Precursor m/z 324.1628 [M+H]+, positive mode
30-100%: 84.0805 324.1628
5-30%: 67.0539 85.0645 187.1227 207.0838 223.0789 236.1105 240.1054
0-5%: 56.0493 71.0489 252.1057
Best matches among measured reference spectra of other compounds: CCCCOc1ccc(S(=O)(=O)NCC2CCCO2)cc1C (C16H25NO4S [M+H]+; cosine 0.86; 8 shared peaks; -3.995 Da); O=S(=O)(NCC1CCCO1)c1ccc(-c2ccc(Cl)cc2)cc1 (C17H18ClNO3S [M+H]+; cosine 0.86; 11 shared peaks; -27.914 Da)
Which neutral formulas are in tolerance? C17H25NO3S (0.0 ppm), C15H27F2NS2 (+0.7 ppm), C14H26FNO4S (-3.5 ppm); 14 CHNOPSFCl formulas within 5 ppm
Composition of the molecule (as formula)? C17H25NO3S
Propose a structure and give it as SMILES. c1(C2CCCCC2)ccc(S(=O)(=O)NCC2CCCO2)cc1
Instrument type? Orbitrap ID-X
Energy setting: NCE 20
